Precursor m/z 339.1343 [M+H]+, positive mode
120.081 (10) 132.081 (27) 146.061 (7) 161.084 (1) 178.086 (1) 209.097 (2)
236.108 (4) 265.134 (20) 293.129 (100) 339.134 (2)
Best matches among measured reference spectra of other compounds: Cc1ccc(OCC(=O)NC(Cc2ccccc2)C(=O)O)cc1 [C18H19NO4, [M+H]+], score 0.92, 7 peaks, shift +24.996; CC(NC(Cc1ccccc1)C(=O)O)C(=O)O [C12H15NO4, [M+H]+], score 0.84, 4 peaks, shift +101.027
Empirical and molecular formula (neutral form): C19H18N2O4
Neutral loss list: CH2O2 (formic acid (or H2O + CO)) to 293.129
Structural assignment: N#CCc1ccc(OCC(=O)NC(Cc2ccccc2)C(=O)O)cc1
Instrument: Bruker timsTOF Pro 2
CE: 20 eV
CCS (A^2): 179.4
